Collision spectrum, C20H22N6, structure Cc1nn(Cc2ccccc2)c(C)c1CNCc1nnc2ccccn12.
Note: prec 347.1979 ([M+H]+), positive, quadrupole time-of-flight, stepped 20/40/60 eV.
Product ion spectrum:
[
  91.055 61
  120.056 11
  158.129 3
  199.124 100
]
